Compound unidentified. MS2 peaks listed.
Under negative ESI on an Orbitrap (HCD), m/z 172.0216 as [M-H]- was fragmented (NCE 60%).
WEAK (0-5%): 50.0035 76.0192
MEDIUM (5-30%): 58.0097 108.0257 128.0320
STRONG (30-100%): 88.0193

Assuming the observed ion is [M-H]-, M is 172.0216 + 1.0073 = 173.0289 Da.
Restricting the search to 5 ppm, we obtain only C7H5F2NO2 (deviation +0.2 ppm, RDBE 5).
How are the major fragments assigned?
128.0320 C6H4F2N-, loss of carbon dioxide (CO2)
108.0257 C6H3FN-, loss of CHFO2
88.0193 C6H2N-, loss of CH2F2O2
76.0192 C5H2N-, loss of C2H2F2O2
Fragments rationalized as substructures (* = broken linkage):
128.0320 *c1ccc(C(F)F)nc1
76.0192 *c1ccc(*)nc1
This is 6-(DIFLUOROMETHYL)NICOTINIC ACID (C7H5F2NO2): O=C(O)c1ccc(C(F)F)nc1
